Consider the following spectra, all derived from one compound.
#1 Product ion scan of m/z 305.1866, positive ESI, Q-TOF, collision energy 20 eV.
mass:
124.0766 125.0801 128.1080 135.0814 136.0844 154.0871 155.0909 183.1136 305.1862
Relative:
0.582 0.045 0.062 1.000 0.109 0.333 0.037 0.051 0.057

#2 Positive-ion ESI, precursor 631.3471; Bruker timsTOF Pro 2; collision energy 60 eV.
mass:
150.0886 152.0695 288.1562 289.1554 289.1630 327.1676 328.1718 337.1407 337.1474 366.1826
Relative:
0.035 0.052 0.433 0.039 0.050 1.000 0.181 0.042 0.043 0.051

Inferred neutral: 304.1793 from 305.1866 as [M+H]+, 304.1789 from 631.3471 as [2M+Na]+
1. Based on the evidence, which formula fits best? C17H24N2O3
2. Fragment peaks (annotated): from the [M+H]+ precursor, 183.1136 C9H15N2O2+, 154.0871 C8H12NO2+, 135.0814 C9H11O+, 128.1080 C7H14NO+, 124.0766 C7H10NO+
3. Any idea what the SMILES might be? c1c(CNC(=O)N2CCOCC2C2CC2)ccc(OC)c1C
4. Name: 3-cyclopropyl-N-[(4-methoxy-3-methylphenyl)methyl]morpholine-4-carboxamide
